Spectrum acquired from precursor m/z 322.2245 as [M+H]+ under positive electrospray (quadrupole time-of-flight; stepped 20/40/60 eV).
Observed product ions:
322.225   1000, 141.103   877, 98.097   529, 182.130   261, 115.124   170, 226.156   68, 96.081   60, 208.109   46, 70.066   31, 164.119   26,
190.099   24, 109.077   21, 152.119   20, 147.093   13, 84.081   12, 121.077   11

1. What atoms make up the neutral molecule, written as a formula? C16H27N5O2
2. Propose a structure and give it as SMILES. C1CC(CNC(=O)NC2CCOC2c2cnn(C)c2C)N(C)C1
